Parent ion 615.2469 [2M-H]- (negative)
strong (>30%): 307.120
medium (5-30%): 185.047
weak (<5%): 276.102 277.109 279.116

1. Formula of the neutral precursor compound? C17H16N4O2
2. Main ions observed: 307.120 C17H15N4O2-; 185.047 C9H5N4O-
3. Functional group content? amide, methoxy, benzene ring
4. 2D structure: COCc1cccc(C(=O)Nc2cccc(-c3nnc[nH]3)c2)c1
5. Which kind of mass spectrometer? Bruker timsTOF Pro 2
6. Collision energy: 60 eV
7. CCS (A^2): 248.4
